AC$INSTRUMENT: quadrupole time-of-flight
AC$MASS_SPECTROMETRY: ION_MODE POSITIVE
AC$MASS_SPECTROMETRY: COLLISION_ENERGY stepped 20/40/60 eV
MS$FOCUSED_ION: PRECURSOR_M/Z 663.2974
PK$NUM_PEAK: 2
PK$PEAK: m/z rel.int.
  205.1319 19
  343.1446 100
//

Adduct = [2M+Na]+
Neutral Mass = 320.1536
Formula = C17H21FN2O3
Fragments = 205.1319 C10H18N2NaO+
Smiles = O=C(NC1(C(=O)NCC2CC2)CCCC1)c1c(O)cccc1F
